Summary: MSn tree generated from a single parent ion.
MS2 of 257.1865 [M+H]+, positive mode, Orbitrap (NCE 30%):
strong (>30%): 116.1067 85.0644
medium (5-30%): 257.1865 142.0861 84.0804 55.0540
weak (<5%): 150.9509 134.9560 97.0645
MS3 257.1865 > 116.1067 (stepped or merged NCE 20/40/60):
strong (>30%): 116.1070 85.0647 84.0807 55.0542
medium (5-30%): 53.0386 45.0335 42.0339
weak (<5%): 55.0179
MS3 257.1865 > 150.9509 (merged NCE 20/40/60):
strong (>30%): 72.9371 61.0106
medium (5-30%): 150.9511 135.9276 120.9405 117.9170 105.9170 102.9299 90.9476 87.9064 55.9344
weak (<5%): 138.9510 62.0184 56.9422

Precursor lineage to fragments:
C13H25N2O3+ -(C7H11NO2)-> C6H14NO+
{"formula": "C13H24N2O3", "smiles": "COC1CC(N(C)C(=O)NCC2CCCOC2)C1"}
